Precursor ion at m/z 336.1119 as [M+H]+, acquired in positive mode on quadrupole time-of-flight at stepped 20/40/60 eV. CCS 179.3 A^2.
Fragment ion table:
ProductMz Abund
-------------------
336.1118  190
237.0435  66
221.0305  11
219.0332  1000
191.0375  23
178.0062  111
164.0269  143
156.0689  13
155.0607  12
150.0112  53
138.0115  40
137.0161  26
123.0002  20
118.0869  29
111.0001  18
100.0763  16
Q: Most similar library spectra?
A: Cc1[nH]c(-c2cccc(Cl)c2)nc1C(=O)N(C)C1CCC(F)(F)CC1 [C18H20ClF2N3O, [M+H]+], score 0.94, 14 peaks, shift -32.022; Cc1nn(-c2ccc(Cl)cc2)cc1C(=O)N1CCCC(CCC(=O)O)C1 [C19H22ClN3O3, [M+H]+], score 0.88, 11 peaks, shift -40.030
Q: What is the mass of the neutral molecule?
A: 335.1037
Q: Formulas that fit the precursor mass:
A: C13H19ClFN3O4 (-0.6 ppm), C16H18ClN3O3 (+2.8 ppm), C10H23Cl2N3O5 (+9.4 ppm); 74 CHNOPSFCl formulas within 10 ppm
Q: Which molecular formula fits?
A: C16H18ClN3O3
Q: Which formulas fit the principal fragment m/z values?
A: 219.0332 C11H8ClN2O+
Q: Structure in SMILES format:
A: Cc1[nH]c(-c2cccc(Cl)c2)nc1C(=O)N(C)C1COCC1O
